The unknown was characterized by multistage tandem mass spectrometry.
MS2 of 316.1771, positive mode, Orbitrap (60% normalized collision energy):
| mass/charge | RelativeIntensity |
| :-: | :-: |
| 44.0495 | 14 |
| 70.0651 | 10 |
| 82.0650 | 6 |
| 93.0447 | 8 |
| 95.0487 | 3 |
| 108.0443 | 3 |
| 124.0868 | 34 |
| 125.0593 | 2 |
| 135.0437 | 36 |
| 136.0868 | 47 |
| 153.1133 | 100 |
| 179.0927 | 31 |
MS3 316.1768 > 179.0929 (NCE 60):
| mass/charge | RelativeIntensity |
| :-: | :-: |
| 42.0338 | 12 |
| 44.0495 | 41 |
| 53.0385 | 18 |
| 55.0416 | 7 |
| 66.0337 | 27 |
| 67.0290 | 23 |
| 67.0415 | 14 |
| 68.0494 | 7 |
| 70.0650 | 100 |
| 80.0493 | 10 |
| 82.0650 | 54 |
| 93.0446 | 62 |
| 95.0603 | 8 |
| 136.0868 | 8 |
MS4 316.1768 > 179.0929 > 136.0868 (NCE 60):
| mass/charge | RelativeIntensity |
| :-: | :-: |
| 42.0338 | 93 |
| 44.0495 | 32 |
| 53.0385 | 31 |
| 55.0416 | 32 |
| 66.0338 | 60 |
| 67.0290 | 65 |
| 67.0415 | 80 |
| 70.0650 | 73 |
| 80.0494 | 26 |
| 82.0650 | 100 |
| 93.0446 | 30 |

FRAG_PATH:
C16H22N5O2+ -(C8H11NO)-> C8H11N4O+ -(CHNO)-> C7H10N3+
Q: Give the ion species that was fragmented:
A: [M+H]+
Q: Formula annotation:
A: C16H21N5O2
Q: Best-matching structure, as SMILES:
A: CCOc1ccc(NC(=O)NCc2nccc(N(C)C)n2)cc1
